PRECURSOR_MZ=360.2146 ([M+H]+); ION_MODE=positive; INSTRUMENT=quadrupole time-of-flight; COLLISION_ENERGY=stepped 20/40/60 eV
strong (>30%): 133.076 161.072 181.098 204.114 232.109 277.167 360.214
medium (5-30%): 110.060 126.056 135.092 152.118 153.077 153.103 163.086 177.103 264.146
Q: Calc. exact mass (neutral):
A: 359.2070
Q: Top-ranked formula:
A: C17H25N7O2
Q: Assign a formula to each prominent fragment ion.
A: 277.167 C14H21N4O2+, 232.109 C12H14N3O2+, 204.114 C11H14N3O+, 181.098 C9H13N2O2+, 177.103 C10H13N2O+, 161.072 C9H9N2O+, 133.076 C8H9N2+, 126.056 C6H8NO2+
Q: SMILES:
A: CCN1C(=O)CC(C(=O)NCCn2cnnc2C)C1c1cnn(C)c1C
